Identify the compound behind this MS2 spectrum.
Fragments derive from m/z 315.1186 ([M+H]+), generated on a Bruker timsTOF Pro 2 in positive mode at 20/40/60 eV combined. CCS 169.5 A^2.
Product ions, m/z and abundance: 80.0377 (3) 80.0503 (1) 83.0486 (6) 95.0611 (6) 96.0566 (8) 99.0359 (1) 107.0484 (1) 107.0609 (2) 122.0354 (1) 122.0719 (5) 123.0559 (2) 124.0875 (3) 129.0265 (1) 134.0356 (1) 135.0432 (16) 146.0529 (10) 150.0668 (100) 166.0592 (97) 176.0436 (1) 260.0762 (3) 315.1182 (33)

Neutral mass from [M+H]+: 315.1186 - 1.0073 = 314.1113 Da.
Within 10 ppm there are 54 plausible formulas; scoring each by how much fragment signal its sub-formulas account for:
C12H13F3N6O +3.3 ppm, 100%
C14H14N6O3 -4.5 ppm, 100%
C15H12F2N6 +6.9 ppm, 100%
Coverage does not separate C12H13F3N6O from C14H14N6O3; the formula is C12H13F3N6O (+3.3 ppm, RDBE 8).
Working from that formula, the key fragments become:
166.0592 C5H7F3N3+, loss of C7H7N3O
150.0668 C7H8N3O+, loss of C5H6F3N3
146.0529 C5H6F2N3+, loss of C7H8FN3O
Bond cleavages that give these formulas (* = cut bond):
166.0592 *Nc1ccn(CC(F)(F)F)n1
150.0668 *C(=O)Nc1cnc(CC)nc1
Formula C12H13F3N6O - structure CCc1ncc(NC(=O)Nc2ccn(CC(F)(F)F)n2)cn1.
